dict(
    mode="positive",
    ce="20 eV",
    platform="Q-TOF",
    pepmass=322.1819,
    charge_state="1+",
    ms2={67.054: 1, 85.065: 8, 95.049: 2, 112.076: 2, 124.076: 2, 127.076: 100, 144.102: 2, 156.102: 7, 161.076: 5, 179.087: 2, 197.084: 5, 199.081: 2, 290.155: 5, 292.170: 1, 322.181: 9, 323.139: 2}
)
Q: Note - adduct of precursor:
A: [M+H]+
Q: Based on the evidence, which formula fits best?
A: C18H24FNO3
Q: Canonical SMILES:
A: COCCC1(C(=O)NCC2CCOC2c2ccc(F)cc2)CC1
